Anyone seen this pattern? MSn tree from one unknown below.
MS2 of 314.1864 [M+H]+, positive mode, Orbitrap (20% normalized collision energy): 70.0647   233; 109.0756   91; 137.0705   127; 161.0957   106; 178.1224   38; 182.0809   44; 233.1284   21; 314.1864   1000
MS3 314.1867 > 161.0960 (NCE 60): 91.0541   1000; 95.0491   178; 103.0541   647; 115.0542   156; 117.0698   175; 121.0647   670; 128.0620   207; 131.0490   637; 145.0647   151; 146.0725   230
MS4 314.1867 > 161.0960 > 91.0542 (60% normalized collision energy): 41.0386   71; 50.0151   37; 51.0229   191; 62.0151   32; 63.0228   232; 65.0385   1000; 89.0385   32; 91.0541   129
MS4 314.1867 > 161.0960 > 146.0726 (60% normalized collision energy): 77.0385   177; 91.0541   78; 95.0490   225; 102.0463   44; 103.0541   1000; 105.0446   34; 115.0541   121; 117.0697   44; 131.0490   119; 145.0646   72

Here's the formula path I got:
C18H24N3O2+ -(C7H11N3O)-> C11H13O+ -(C4H6O)-> C7H7+
C18H24N3O2+ -(C7H11N3O)-> C11H13O+ -(CH3)-> C10H10O+
{"formula": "C18H23N3O2", "smiles": "COc1ccc(C2CCCN2C(=O)Cc2c(C)n[nH]c2C)cc1"}
